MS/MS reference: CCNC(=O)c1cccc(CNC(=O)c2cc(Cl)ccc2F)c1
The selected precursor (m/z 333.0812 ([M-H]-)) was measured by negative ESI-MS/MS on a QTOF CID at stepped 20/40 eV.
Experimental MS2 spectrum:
mz,intensity
128.991,195
132.045,28
175.087,61
203.082,999
